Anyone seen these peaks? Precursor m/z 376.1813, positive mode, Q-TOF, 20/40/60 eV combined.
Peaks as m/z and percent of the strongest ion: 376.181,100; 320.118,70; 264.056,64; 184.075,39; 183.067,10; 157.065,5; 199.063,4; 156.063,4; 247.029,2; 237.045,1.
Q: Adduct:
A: [M+H]+
Q: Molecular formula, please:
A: C18H25N5O2S
Q: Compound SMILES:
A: CCCCn1c(-c2cnn(C(C)(C)C)c2)nc2cc(S(N)(=O)=O)ccc21
